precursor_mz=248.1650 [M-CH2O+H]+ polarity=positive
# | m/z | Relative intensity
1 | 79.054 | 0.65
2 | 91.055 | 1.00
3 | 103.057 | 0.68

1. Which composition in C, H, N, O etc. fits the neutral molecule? C16H23NO3
2. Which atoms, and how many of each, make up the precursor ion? C15H22NO2+
3. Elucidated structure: COc1ccc(CCC2CCN(CC(=O)O)CC2)cc1
4. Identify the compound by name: 2-{4-[2-(4-methoxyphenyl)ethyl]piperidin-1-yl}acetic acid
5. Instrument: Bruker timsTOF Pro 2
6. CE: 60 eV
7. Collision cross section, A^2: 163.2
